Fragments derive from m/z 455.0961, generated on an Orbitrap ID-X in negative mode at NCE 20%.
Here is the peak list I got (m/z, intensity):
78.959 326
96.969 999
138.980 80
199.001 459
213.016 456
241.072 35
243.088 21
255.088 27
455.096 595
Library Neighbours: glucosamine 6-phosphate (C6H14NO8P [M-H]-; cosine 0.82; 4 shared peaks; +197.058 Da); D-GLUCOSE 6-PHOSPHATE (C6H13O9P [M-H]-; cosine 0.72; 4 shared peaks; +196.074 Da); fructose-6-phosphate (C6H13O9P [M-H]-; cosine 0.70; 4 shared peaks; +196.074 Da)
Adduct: [M-H]-
Neutral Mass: 456.1046
Formula: C17H21N4O9P
Fragments: 213.016 C5H10O7P-, 199.001 C4H8O7P-, 96.969 H2O4P-
Class: Nucleosides, nucleotides, and analogues > Flavin nucleotides
Smiles: Cc1cc2nc3c(=O)[nH]c(=O)nc-3n(CC(O)C(O)C(O)COP(=O)(O)O)c2cc1C
Name: flavin mononucleotide
Main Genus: Homo
